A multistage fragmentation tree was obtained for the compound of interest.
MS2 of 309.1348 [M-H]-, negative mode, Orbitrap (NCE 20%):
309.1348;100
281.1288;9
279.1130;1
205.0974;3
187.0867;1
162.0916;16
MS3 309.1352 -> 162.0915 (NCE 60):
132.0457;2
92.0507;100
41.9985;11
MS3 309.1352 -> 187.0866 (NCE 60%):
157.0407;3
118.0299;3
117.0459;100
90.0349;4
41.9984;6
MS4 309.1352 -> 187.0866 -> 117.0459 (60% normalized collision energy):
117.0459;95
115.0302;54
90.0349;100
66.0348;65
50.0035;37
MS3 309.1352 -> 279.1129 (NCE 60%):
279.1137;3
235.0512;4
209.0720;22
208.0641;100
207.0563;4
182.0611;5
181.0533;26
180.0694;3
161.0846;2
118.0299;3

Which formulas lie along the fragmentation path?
C17H17N4O2- -(C7H5N3O)-> C10H12NO-
C17H17N4O2- -(C6H6N2O)-> C11H11N2O- -(C4H6O)-> C7H5N2-
C17H17N4O2- -(H2N2)-> C17H15N2O2-
Write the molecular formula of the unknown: C17H18N4O2. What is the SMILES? CCCC(=O)Nc1ccc(C(=O)NN=Cc2cccnc2)cc1.
